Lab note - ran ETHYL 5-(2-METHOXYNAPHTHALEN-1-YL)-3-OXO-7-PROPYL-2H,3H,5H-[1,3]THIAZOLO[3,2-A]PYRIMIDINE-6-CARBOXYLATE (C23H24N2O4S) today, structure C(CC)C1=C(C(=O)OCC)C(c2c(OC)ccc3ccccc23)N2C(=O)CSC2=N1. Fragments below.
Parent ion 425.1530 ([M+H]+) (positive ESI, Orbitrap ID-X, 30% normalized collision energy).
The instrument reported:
picco 263.107 int. 100
picco 309.149 int. 16
picco 267.080 int. 13
picco 379.112 int. 9
picco 236.071 int. 7
picco 281.117 int. 7
picco 235.112 int. 7
picco 305.129 int. 5
picco 239.084 int. 4
picco 425.152 int. 2
picco 248.083 int. 2
picco 221.038 int. 2
